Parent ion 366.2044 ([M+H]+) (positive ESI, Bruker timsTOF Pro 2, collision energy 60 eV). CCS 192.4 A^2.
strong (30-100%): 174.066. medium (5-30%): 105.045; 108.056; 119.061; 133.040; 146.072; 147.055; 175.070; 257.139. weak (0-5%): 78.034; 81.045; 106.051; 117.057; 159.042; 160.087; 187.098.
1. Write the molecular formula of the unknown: C19H23N7O
2. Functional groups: amide, pyrrolidine, pyrazole, pyrimidine
3. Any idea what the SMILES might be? c1c(C2CC2)nnn1CC1CCCN1C(=O)c1cnc2cc(C)nn2c1C
